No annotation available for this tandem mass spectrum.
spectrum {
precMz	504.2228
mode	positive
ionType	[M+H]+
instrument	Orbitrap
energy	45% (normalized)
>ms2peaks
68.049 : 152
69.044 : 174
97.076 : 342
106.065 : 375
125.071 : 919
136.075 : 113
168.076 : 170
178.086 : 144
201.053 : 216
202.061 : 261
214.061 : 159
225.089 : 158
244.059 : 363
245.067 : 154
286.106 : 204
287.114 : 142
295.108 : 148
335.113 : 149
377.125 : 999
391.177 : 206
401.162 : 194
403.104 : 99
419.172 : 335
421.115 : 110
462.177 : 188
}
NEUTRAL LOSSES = C3H6 (propene) to 462.177
FORMULA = C27H29N5O5
GROUPS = amide; ketone; benzene ring; imidazole; pyrimidine
SMILES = CCCn1c(=O)c2[nH]c(-c3ccc(OCC(=O)Nc4ccc(C(C)=O)cc4)cc3)nc2n(CCC)c1=O
